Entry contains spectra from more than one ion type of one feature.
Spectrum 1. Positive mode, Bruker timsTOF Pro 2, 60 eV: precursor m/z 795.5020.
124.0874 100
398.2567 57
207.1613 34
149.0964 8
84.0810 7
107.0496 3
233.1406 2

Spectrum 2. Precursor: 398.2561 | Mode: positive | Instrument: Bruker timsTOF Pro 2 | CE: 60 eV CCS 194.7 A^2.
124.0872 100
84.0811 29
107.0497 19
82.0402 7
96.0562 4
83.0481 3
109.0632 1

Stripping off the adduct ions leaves 397.2474 from 795.5020 as [2M+H]+; 397.2488 from 398.2561 as [M+H]+.
formula: C22H31N5O2
fragments: from the [2M+H]+ precursor, 398.2567 C22H32N5O2+, 207.1613 C11H19N4+, 149.0964 C10H13O+, 124.0874 C6H10N3+, 84.0810 C5H10N+
smiles: C1CCC(c2nnc3n2CCCC3)N(C(=O)NCc2ccc(OCCC)cc2)C1
